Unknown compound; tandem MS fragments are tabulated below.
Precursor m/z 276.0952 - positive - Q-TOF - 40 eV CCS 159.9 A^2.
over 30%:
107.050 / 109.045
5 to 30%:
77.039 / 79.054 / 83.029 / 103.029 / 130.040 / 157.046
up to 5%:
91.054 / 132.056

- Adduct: [M+H]+
- Chemical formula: C14H11F2N3O
- Candidate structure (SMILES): N#Cc1ccc(NCc2ccccc2OC(F)F)nc1
- Structure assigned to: 6-({[2-(difluoromethoxy)phenyl]methyl}amino)pyridine-3-carbonitrile
